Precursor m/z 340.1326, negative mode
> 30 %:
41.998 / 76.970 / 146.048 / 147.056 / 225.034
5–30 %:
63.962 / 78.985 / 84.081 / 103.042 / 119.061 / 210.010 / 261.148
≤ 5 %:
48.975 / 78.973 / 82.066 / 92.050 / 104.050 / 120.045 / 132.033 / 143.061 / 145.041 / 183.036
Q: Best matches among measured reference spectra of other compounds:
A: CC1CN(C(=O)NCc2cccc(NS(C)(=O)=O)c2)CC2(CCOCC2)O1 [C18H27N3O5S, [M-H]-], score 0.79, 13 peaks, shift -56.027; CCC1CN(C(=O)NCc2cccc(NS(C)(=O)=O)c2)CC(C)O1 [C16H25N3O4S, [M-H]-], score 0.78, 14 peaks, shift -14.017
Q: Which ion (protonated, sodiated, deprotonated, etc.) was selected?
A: [M-H]-
Q: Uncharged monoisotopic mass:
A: 341.1409
Q: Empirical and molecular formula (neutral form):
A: C15H23N3O4S
Q: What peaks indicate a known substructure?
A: 41.998 = cyanate
Q: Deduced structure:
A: C(=O)(NCc1cccc(NS(C)(=O)=O)c1)N1CCCOC(C)C1
Q: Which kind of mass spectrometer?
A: Orbitrap ID-X
Q: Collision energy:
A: NCE 60
